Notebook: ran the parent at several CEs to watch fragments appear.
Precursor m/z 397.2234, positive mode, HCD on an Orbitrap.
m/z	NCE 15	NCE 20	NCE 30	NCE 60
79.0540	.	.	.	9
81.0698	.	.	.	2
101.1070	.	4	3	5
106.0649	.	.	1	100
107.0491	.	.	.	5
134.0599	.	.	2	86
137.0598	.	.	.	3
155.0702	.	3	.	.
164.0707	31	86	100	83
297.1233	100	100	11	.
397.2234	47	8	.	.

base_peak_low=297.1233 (C17H17N2O3+); base_peak_high=106.0649 (C7H8N+)
Adduct	[M+H]+
Fragments	297.1233 C17H17N2O3+, 164.0707 C9H10NO2+, 134.0599 C8H8NO+, 106.0649 C7H8N+
Formula	C22H28N4O3
Smiles	Cc1ccc(NC(=O)NCC(c2ccc3c(c2)OCO3)N2CCN(C)CC2)cc1
